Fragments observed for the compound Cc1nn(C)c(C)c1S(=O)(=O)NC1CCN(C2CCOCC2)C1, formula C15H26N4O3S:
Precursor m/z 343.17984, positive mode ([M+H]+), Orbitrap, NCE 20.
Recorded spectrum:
111.09155 (5, C6H11N2+), 233.09551 (12, C9H17N2O3S+), 343.17926 (100, C15H27N4O3S+)
